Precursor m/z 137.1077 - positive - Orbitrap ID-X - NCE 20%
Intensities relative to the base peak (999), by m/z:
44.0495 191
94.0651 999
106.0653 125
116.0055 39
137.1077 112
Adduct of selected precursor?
[M+H]+
Predicted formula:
C8H12N2
Best-matching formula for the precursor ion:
C8H13N2+
Main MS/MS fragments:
106.0653 C7H8N+, 94.0651 C6H8N+, 44.0495 C2H6N+
Tentative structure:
c1ccnc(CCNC)c1
Compound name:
betahistine
Literature-reported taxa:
Caenorhabditis elegans
